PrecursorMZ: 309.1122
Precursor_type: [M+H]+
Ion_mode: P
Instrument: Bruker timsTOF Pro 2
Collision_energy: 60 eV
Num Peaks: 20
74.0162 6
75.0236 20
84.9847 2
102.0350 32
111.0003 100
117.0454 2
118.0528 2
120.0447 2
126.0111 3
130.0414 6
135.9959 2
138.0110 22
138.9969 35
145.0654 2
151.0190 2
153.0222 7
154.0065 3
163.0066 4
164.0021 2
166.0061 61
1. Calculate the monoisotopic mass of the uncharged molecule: 308.1040
2. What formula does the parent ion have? C14H18ClN4O2+
3. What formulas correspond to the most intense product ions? 166.0061 C8H5ClNO+, 153.0222 C7H6ClN2+, 138.9969 C7H4ClO+, 138.0110 C7H5ClN+, 111.0003 C6H4Cl+, 102.0350 C7H4N+, 75.0236 C6H3+, 74.0162 C6H2+
4. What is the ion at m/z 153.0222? C7H6ClN2+
5. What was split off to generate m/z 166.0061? C6H13N3O
6. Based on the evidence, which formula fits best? C14H17ClN4O2
7. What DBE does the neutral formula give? 8
8. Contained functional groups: amide; aniline nitrogen; benzene ring; aryl chloride
9. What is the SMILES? CNC(=O)c1ccc(Cl)cc1NCc1noc(C(C)C)n1
